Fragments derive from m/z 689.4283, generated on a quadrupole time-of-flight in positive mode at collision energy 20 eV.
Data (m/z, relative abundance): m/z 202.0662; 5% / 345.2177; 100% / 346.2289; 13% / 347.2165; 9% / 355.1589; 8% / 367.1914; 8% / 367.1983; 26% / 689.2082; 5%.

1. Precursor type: [2M+H]+
2. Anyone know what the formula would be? C20H28N2O3
3. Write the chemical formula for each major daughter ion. 345.2177 C20H29N2O3+
4. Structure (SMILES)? O=C(NCc1cccc(COC2CCCC2)c1)NC1CC2CCC1O2
